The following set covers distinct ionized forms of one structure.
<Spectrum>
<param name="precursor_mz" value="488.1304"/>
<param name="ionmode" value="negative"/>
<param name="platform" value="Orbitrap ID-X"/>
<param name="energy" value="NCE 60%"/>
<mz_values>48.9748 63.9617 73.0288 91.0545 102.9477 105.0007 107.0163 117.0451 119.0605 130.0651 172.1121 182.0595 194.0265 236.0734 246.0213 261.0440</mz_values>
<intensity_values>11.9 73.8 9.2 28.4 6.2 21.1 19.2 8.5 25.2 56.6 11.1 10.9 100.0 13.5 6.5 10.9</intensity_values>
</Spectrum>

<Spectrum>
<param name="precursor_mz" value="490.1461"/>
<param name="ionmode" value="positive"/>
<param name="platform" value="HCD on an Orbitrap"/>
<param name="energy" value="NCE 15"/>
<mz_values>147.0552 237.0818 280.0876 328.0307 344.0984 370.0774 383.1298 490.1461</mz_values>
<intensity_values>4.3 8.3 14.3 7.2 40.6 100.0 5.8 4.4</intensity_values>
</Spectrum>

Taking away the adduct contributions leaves 489.1377 from 488.1304 as [M-H]-; 489.1388 from 490.1461 as [M+H]+.
formula: C23H27N3O5S2
fragments: from the [M+H]+ precursor, 370.0774 C16H20NO5S2+; 344.0984 C15H22NO4S2+; 328.0307 C13H14NO5S2+; 237.0818 C12H15NO2S+; 147.0552 C8H7N2O+
smiles: CCCS(=O)(=O)c1c(S(=O)(=O)CCC)c2c(C)cccn2c1C(=O)NN=Cc1ccccc1
